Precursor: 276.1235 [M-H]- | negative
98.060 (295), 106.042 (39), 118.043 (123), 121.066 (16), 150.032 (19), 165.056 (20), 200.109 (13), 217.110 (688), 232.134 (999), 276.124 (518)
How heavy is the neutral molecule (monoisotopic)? 277.1314
Possible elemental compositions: C9H20N5O3P (+1.4 ppm), C15H19NO4 (-2.3 ppm), C8H16F5N5 (-6.5 ppm); 17 CHNOPSFCl formulas within 10 ppm
Give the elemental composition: C15H19NO4
Detected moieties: carboxylic acid, amide, methoxy, benzene ring
State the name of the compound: 3-methoxy-4-{2-[(1-methylcyclopropyl)formamido]ethyl}benzoic acid
What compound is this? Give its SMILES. COc1cc(C(=O)O)ccc1CCNC(=O)C1(C)CC1
MS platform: Bruker timsTOF Pro 2
Which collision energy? 20/40/60 eV combined
Collision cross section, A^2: 178.9
